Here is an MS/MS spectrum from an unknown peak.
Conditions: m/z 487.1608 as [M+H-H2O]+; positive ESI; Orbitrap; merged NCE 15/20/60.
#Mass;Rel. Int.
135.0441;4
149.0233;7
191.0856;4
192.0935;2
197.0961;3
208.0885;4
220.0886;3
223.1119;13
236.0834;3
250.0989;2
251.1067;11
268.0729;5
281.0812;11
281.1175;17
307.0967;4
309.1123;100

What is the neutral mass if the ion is [M+H-H2O]+? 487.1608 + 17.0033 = 504.1641 Da.
Even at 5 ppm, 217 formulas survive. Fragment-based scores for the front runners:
C26H32O6S2 +0.1 ppm, 100%
C26H24N4O7 -0.8 ppm, 100%
C25H28O11 +1.8 ppm, 100%
Fragment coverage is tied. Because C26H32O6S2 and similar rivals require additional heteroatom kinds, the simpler C25H28O11 is chosen (+1.8 ppm; RDBE 12).
Observed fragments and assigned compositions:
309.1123 C19H17O4+, loss of C6H10O6
281.1175 C18H17O3+, loss of C7H10O7
281.0812 C17H13O4+, loss of C8H14O6
268.0729 C16H12O4+, loss of C9H15O6
251.1067 C17H15O2+, loss of C8H12O8
223.1119 C16H15O+, loss of C9H12O9
208.0885 C15H12O+, loss of C10H15O9
Spectrum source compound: COc1cc(C(O)CCOC2OC(CO)C(O)C(O)C2O)cc2cc(-c3ccc4c(c3)OCO4)oc12, C25H28O11.
